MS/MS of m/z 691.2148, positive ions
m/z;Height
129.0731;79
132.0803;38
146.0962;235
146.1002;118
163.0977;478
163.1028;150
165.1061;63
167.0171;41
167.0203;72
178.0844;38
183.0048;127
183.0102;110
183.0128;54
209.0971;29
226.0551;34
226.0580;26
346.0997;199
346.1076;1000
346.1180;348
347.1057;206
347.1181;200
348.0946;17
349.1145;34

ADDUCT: [2M+H]+
FORMULA: C18H19NO4S
GROUPS: sulfonamide; benzene ring; morpholine
SMILES: O=S(=O)(c1ccc2c(c1)CCO2)N1CCOC(c2ccccc2)C1
INSTRUMENT: Bruker timsTOF Pro 2
COLLISION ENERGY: 40 eV
